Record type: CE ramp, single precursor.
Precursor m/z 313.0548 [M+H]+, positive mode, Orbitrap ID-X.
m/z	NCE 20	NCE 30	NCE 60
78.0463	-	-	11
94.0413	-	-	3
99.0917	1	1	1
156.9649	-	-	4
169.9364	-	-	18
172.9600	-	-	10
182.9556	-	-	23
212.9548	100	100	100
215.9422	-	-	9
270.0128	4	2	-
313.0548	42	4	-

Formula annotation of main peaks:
212.9548 C8H6BrO2+; 172.9600 C6H6BrO+; 169.9364 C6H3BrO+; 78.0463 C6H6+
Write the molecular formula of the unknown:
C13H17BrN2O2
Write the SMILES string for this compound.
COc1ccc(Br)cc1C(=O)N1CCN(C)CC1
